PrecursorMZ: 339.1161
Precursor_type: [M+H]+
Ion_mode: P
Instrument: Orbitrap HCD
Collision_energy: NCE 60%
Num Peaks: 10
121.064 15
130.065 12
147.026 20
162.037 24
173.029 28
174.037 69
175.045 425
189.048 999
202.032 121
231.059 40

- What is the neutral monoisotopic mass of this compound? 338.1089
- Assign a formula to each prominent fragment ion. 231.059 C12H11N2OS+, 202.032 C11H8NOS+, 189.048 C10H9N2S+, 175.045 C10H9NS+, 174.037 C10H8NS+
- Ion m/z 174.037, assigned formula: C10H8NS+
- Neutral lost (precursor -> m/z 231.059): C7H8O
- MolecularFormula: C19H18N2O2S
- Translate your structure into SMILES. Cc1ccccc1OCC(=O)NCc1cncc(-c2ccsc2)c1
